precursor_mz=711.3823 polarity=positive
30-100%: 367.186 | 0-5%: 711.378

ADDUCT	[2M+Na]+
FORMULA	C17H24N6O2
PRECURSOR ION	C34H48N12NaO4+
FRAGMENTS	367.186 C17H24N6NaO2+
INSTRUMENT	Bruker timsTOF Pro 2
COLLISION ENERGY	20 eV
CCS	264.6
